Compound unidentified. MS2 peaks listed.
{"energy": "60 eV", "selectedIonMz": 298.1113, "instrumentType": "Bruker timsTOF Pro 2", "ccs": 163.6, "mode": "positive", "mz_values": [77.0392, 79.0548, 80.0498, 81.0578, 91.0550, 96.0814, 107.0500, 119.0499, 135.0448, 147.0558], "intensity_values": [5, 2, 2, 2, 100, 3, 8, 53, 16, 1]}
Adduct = [M+H]+
Formula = C14H19NO4S
Rdbe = 6
Smiles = C(O)C1CN(S(=O)(=O)c2ccc3c(c2)CCO3)CC1C
